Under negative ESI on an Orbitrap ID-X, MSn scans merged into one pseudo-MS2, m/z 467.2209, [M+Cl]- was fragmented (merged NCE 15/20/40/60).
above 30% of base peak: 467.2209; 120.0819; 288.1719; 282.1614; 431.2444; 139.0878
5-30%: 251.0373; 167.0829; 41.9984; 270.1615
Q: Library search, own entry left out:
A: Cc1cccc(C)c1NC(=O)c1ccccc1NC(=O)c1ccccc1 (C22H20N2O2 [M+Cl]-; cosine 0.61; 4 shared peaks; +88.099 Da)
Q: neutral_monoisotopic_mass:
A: 432.2525
Q: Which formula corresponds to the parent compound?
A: C26H32N4O2
Q: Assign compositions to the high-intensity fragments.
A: 431.2444 C26H31N4O2-, 288.1719 C16H22N3O2-, 282.1614 C17H20N3O-, 139.0878 C7H11N2O-, 120.0819 C8H10N-
Q: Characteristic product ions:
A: 41.9984 = cyanate
Q: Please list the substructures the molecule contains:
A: amide; tertiary amine; benzene ring; indole; piperidine
Q: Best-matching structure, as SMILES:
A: Cc1cc(C)cc(NC(=O)CN2CCC(C(=O)NCCc3c[nH]c4ccccc34)CC2)c1
